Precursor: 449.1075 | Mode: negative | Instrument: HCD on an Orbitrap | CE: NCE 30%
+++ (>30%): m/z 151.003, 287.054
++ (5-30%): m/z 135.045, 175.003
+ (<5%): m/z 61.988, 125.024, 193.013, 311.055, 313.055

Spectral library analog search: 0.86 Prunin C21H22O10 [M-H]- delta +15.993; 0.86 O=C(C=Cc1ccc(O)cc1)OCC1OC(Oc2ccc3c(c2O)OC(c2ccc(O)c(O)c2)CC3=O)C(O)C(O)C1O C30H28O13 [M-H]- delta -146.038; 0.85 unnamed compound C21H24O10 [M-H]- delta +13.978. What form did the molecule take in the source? [M-H]-. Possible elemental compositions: C13H26N2O13S (-1.7 ppm), C20H21Cl2FN6O (+2.2 ppm), C17H18N6O9 (+2.8 ppm), C21H22O11 (-3.2 ppm); 163 CHNOPSFCl formulas within 5 ppm. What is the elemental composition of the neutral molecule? C21H22O11. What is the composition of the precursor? C21H21O11-. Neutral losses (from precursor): C6H10O5 (an anhydrohexose) to 287.054. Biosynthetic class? Shikimates and Phenylpropanoids; Flavonoids; Flavanones. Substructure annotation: ketone; phenol; alcohol; glycoside; benzene ring. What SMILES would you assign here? O=C1CC(c2ccc(O)c(O)c2)Oc2cc(OC3OC(CO)C(O)C(O)C3O)cc(O)c21. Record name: Eriodictyol-7-O-glucoside. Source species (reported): Viscum coloratum, Viscum articulatum, Mentha x piperita, Coleogyne ramosissima, among others.
